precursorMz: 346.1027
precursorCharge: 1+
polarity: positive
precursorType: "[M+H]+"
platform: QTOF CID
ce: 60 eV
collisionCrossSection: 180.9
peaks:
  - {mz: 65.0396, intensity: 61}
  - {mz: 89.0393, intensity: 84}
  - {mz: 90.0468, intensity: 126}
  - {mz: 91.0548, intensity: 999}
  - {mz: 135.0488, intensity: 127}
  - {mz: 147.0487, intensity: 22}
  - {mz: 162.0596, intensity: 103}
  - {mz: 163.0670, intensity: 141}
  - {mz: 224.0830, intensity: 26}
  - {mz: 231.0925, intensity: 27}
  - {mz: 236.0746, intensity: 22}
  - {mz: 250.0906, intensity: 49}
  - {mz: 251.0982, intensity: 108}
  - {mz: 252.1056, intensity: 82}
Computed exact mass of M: 345.0947. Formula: C17H16FN3O2S. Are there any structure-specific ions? 91.0548 = benzyl/tropylium. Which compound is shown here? 3-{[(8-fluoroquinolin-4-yl)amino]methyl}-N-methylbenzene-1-sulfonamide. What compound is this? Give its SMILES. c1cnc2c(F)cccc2c1NCc1cccc(S(=O)(=O)NC)c1.
